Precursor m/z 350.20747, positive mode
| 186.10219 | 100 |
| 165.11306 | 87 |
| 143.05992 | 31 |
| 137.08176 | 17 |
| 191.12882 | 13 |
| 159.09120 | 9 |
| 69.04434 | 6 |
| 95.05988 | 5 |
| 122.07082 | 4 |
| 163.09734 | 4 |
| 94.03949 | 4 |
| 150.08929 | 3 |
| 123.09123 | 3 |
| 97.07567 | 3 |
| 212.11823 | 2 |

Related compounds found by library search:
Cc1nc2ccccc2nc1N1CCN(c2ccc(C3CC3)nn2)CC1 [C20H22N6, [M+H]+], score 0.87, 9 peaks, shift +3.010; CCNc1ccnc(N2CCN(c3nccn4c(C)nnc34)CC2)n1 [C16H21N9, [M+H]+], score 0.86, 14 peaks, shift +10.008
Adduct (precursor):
[M+H]+
What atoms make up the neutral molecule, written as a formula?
C19H23N7
Elemental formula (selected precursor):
C19H24N7+
Fragment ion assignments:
186.10219 C11H12N3+, 165.11306 C8H13N4+, 143.05992 C9H7N2+
Groups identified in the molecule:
benzene ring, piperazine, pyrimidine
Q: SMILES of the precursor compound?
c1(NCC)ccnc(N2CCN(c3nc4ccccc4nc3C)CC2)n1
MS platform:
Orbitrap ID-X
Energy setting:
NCE 60
